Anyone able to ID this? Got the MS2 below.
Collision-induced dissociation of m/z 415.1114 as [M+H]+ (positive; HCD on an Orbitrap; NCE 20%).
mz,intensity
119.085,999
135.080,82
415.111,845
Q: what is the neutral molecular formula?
C24H18N2O3S
Structure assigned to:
LTURM34
Propose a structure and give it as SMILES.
O=c1nc(N2CCOCC2)oc2c(-c3cccc4c3sc3ccccc34)cccc12
